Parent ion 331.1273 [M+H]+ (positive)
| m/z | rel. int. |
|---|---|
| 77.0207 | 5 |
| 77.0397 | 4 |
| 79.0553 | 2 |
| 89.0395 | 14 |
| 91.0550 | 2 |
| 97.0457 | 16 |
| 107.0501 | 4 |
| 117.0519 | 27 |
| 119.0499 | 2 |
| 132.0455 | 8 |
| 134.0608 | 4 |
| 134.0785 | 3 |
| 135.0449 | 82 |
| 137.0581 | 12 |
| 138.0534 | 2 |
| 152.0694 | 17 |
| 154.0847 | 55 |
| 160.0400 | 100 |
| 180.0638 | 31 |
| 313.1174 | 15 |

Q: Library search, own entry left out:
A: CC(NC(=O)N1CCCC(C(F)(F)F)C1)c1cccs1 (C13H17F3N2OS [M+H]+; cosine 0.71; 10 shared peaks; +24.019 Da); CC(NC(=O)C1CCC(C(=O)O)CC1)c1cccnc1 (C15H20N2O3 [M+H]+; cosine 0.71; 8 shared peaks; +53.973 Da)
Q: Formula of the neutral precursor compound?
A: C15H17F3N2O3
Q: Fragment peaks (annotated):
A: 313.1174 C15H16F3N2O2+, 180.0638 C7H9F3NO+, 154.0847 C6H11F3N+, 152.0694 C8H10NO2+, 137.0581 C6H8F3+, 134.0785 C6H10F2N+, 117.0519 C6H7F2+, 77.0207 C3H3F2+
Q: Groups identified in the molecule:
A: carboxylic acid; urea; benzene ring; piperidine; trifluoromethyl
Q: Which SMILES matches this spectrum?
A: O=C(O)c1cccc(CNC(=O)N2CCCC(C(F)(F)F)C2)c1
Q: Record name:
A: 3-({[(3R)-3-(trifluoromethyl)piperidine-1-carbonyl]amino}methyl)benzoic acid
Q: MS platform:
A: Bruker timsTOF Pro 2
Q: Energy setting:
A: 40 eV
Q: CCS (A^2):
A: 171.2
